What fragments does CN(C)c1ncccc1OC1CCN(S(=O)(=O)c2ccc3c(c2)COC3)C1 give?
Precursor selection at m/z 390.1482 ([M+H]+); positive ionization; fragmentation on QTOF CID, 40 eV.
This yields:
| m/e | Relative | Ion |
| :-: | :-: | :-: |
| 91.055 | 5 | C7H7+ |
| 96.045 | 3 | C5H6NO+ |
| 109.053 | 5 | C6H7NO+ |
| 119.050 | 14 | C8H7O+ |
| 124.063 | 19 | C6H8N2O+ |
| 137.069 | 4 | C7H9N2O+ |
| 138.078 | 2 | C7H10N2O+ |
| 139.087 | 100 | C7H11N2O+ |
| 147.056 | 4 | C8H7N2O+ |
| 183.011 | 9 | C8H7O3S+ |
| 252.070 | 2 | C12H14NO3S+ |
| 390.149 | 7 | C19H24N3O4S+ |
